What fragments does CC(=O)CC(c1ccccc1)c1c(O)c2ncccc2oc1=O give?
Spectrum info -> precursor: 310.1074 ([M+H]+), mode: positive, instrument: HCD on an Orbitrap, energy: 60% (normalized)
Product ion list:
43.018	19	C2H3O+
96.044	5
103.054	4	C8H7+
112.039	92
122.023	5
131.049	9	C9H7O+
140.034	100
164.034	20	C8H6NO3+
206.060	9	C14H8NO+
224.071	42	C14H10NO2+
234.055	21	C15H8NO2+
252.066	16	C15H10NO3+
